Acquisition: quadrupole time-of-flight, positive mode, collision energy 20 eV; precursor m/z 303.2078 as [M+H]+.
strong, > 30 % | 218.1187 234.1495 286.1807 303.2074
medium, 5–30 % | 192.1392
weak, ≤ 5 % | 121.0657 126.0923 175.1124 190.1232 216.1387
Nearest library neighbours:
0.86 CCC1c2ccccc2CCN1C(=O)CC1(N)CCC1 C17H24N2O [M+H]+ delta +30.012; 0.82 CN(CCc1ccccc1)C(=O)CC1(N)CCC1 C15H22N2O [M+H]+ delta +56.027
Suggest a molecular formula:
C18H26N2O2
Assigned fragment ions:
286.1807 C18H24NO2+; 234.1495 C14H20NO2+; 218.1187 C13H16NO2+; 192.1392 C12H18NO+; 190.1232 C12H16NO+; 175.1124 C12H15O+; 121.0657 C8H9O+
What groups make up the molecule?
amide; methoxy; primary amine; benzene ring; pyrrolidine
Canonical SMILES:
COc1ccccc1CC1CCCN1C(=O)CC1(N)CCC1
